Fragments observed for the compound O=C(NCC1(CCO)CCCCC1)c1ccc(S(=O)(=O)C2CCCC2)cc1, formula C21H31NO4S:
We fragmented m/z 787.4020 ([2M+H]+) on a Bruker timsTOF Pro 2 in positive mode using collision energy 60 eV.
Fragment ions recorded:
81.070 (4), 123.118 (9), 140.144 (5), 186.023 (5), 237.059 (89), 254.085 (22), 266.085 (2), 308.132 (2), 348.163 (4), 376.195 (100), 394.206 (75)
Ion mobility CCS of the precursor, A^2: 287.6
